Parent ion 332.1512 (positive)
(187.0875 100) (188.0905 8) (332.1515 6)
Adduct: [M+H]+
Neutral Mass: 331.1433
Candidate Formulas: C19H17N5O (+1.9 ppm), C18H22ClN3O (-3.7 ppm), C19H22FNOS (+10.0 ppm); 43 CHNOPSFCl formulas within 10 ppm
Formula: C19H17N5O
Fragments: 187.0875 C11H11N2O+
Groups: methoxy, benzene ring, pyrazole
Smiles: COc1ccc(-n2ccc(CNc3cnc4ccccc4n3)n2)cc1
Instrument: Bruker timsTOF Pro 2
Collision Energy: 20 eV
Ccs: 177.1
